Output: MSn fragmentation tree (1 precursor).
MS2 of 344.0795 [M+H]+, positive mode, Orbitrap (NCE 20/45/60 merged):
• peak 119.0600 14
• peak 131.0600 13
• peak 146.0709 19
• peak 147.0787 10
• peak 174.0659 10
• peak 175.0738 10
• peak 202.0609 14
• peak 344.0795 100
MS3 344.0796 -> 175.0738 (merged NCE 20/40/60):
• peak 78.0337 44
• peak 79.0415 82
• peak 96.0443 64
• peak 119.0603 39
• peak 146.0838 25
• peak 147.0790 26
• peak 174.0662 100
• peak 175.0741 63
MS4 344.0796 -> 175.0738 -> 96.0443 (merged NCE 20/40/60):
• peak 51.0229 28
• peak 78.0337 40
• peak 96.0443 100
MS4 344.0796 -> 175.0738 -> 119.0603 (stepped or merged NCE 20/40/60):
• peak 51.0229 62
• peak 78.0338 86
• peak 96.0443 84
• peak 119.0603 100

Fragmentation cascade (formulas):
C17H15ClN3O3+ -(C8H6ClO2)-> C9H9N3O+ -(C2H2NO)-> C7H7N2+
- What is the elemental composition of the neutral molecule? C17H14ClN3O3
- SMILES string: Cc1nc2ccccn2c(=O)c1NC(=O)COc1ccc(Cl)cc1
